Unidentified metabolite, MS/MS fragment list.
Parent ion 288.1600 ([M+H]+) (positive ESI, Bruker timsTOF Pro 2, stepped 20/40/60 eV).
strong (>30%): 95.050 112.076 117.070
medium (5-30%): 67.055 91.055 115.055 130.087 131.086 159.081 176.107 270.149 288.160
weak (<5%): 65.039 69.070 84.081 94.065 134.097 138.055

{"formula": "C17H21NO3", "name": "rac-(1R,2S)-2-(3-phenylpent-4-enamido)cyclopentane-1-carboxylic acid", "smiles": "C=CC(CC(=O)NC1CCCC1C(=O)O)c1ccccc1"}
